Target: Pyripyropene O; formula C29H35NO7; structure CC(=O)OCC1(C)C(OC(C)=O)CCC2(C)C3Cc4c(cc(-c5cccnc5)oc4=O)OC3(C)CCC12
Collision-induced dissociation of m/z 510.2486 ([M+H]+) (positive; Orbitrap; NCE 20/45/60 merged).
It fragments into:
>30%: 510.2486; 202.0502; 148.0393 | 5-30%: 106.0286; 189.1640; 160.0392; 133.1012 | <5%: 122.0600; 105.0697; 95.0854; 109.1011; 120.0806; 119.0855; 147.1169; 107.0853; 121.1010; 190.0502; 265.1545; 178.0501; 81.0697
